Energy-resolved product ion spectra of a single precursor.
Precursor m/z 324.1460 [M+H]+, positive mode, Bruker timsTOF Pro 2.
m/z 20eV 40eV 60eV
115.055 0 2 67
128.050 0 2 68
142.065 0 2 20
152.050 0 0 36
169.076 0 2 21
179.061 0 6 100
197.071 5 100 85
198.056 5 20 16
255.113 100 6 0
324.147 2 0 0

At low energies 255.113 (C15H15N2O2+) dominates the spectrum; 179.061 (C12H7N2+) does so at high energies.
{"fragments": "255.113 C15H15N2O2+; 198.056 C12H8NO2+; 197.071 C12H9N2O+; 179.061 C12H7N2+; 169.076 C11H9N2+; 152.050 C11H6N+; 142.065 C10H8N+", "formula": "C17H17N5O2", "smiles": "CC(Cn1cncn1)NC(=O)c1ccc(-c2ccccc2)[nH]c1=O"}
